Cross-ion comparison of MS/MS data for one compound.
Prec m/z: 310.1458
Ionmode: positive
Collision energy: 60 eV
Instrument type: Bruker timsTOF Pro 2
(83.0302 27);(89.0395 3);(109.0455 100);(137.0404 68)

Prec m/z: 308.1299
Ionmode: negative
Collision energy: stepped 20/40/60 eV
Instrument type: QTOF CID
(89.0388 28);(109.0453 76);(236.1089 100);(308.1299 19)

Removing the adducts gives 309.1385 from 310.1458 as [M+H]+, 309.1372 from 308.1299 as [M-H]-.
FORMULA: C16H20FNO4
FRAGMENTS: from the [M-H]- precursor, 236.1089 C13H15FNO2-; 109.0453 C7H6F-; 89.0388 C7H5-
SMILES: C1CCC(CN(CCC(=O)O)C(=O)c2cc(C)ccc2F)O1
